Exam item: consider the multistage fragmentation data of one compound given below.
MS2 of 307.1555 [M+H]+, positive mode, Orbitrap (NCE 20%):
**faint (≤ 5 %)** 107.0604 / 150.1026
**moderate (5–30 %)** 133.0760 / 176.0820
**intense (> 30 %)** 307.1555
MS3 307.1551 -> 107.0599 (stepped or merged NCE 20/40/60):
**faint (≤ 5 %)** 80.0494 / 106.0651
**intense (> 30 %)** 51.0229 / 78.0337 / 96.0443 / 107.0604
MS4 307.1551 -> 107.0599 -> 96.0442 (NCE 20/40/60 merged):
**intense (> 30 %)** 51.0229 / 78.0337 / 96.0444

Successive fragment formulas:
C18H19N4O+ -(C12H12N2O)-> C6H7N2+
Question: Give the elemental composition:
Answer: C18H18N4O
Question: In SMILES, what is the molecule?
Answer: O=C(Cc1c[nH]c2ccccc12)NC1CN(c2ccccn2)C1
